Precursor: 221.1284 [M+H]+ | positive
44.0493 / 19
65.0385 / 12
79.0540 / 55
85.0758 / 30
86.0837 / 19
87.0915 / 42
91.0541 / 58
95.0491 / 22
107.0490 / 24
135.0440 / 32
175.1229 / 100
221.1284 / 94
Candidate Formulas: C12H16N2O2 (-0.2 ppm), C7H17ClN6 (+3.6 ppm)
Formula: C12H16N2O2
Diagnostic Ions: 91.0541 = benzyl/tropylium
Smiles: O=C(O)C(c1ccccc1)N1CCNCC1
Name: 2-phenyl-2-(piperazin-1-yl)acetic acid
Instrument: Orbitrap ID-X, MSn scans merged into one pseudo-MS2
Collision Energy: merged NCE 20/30/40/60
